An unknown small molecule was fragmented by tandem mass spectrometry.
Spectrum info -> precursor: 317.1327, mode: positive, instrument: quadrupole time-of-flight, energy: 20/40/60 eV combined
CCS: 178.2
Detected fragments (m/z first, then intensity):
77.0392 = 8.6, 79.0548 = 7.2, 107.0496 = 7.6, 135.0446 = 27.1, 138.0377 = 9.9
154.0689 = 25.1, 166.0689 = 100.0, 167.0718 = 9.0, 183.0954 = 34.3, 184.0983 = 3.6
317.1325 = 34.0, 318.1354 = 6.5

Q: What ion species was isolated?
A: [M+H]+
Q: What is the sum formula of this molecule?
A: C17H20N2O2S
Q: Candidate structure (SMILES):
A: Cc1ccc(O)c(C(=O)NCCc2nc3c(s2)CCCC3)c1
Q: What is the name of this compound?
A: 2-hydroxy-5-methyl-N-[2-(4,5,6,7-tetrahydro-1,3-benzothiazol-2-yl)ethyl]benzamide
